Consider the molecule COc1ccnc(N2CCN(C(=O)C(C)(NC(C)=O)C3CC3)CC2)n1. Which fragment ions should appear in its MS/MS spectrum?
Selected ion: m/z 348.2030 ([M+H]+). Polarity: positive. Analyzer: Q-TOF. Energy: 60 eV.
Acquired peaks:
over 30%: m/z 84.0814 152.0825
5 to 30%: m/z 83.0608 95.0611 109.0406 124.0876 178.0977
up to 5%: m/z 67.0545 78.0346 96.0457 111.0557 126.0665 137.0589
CCS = 176.1
